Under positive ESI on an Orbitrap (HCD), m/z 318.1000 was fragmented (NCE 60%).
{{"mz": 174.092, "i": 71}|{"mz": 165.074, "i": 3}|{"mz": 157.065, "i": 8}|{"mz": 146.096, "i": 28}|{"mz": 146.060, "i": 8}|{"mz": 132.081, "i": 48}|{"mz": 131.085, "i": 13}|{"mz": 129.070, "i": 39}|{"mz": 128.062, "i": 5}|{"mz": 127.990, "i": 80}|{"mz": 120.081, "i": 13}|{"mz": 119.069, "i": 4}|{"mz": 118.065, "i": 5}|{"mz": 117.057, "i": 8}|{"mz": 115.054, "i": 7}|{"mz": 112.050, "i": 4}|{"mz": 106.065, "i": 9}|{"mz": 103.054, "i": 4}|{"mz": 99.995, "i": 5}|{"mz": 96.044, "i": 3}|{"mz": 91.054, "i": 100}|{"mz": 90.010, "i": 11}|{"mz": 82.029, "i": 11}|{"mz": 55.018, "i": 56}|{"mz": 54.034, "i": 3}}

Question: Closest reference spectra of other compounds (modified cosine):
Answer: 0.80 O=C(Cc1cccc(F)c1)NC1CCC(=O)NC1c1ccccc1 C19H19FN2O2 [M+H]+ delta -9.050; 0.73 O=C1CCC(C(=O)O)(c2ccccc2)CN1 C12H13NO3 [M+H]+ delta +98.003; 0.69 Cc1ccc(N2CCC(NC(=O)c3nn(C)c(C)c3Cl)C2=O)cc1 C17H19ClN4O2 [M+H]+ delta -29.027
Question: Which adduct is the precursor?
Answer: [M+H]+
Question: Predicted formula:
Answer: C16H16ClN3O2
Question: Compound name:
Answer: rac-4-chloro-N-[(2R,3S)-6-oxo-2-phenylpiperidin-3-yl]-1H-pyrrole-2-carboxamide
Question: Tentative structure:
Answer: O=C1CCC(NC(=O)c2cc(Cl)c[nH]2)C(c2ccccc2)N1
